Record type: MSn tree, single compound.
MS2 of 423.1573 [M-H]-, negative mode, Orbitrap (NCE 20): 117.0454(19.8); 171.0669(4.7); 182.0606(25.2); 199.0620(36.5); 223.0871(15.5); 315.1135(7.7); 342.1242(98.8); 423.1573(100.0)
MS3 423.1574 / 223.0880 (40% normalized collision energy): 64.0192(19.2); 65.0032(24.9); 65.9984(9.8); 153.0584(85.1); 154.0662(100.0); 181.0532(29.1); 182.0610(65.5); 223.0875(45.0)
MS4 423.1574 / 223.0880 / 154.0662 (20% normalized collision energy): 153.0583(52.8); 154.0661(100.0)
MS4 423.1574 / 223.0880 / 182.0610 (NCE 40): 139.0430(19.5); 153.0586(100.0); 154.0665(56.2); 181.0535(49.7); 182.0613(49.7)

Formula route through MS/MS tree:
C24H19N6O2-, minus C10H8N4O gives C14H11N2O-, minus C2H3N gives C12H8NO-
- Molecular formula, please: C24H20N6O2
- Any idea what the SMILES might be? Cc1ccc(-c2cc(C(=O)NCc3nncn3-c3ccccc3)c3c(C)noc3n2)cc1
